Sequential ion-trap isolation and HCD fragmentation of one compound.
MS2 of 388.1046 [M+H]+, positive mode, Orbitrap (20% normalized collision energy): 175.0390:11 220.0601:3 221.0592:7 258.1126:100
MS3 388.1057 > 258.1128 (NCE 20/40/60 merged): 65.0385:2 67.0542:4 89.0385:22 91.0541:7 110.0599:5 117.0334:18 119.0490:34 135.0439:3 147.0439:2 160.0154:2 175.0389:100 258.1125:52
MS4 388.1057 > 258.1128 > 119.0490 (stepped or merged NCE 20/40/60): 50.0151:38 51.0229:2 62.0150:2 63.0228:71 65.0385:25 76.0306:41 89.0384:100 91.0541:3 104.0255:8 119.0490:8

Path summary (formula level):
C19H19ClN3O4+ -(C4H3ClN2O)-> C15H16NO3+ -(C7H9NO2)-> C8H7O+
Q: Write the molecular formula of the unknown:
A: C19H18ClN3O4
Q: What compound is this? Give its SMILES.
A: COc1cccc2cc(C(=O)N3CCCC(Oc4ncc(Cl)cn4)C3)oc12
